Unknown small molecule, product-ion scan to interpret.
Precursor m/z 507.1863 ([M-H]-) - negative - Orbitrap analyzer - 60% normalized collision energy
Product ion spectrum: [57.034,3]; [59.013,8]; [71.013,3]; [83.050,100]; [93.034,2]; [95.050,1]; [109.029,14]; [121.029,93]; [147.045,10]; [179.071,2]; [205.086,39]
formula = C25H32O11
groups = ketone, phenol, alcohol, glycoside, benzene ring
smiles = Oc1ccc(CCC(=O)CC(CCc2ccc(O)c(O)c2)OC2OC(CO)C(O)C(O)C2O)cc1O
name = Hirsutanonol5-O-glucoside
